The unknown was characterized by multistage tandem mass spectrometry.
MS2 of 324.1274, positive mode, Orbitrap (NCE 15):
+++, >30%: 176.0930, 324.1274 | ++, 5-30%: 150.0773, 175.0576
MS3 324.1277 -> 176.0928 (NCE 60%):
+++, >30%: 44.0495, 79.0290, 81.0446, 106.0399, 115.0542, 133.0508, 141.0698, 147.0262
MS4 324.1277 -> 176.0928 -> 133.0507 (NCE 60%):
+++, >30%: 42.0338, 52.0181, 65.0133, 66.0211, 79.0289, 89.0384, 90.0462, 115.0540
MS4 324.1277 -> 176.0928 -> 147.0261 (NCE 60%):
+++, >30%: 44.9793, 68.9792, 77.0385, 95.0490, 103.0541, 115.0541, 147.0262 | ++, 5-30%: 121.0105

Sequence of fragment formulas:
C17H18N5S+ -(C9H8S)-> C8H10N5+ -(C2H5N)-> C6H5N4+
Question: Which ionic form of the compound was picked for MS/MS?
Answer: [M+H]+
Question: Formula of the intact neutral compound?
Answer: C17H17N5S
Question: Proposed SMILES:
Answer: CC(Cc1csc2ccccc12)Nc1ncnc2c1ncn2C
